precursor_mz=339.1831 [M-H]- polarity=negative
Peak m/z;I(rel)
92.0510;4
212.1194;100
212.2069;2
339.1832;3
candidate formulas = C19H24N4O2 (+1.3 ppm), C15H30ClFN2O3 (-7.4 ppm), C7H21F5N10 (+9.7 ppm); 38 CHNOPSFCl formulas within 10 ppm
formula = C19H24N4O2
fragments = 212.1194 C13H14N3-; 92.0510 C6H6N-
smiles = Cc1c(C2CC2)nn(-c2ccccc2)c1NC(=O)NCC1(CO)CC1
instrument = Bruker timsTOF Pro 2
collision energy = 20/40/60 eV combined
ccs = 190.8
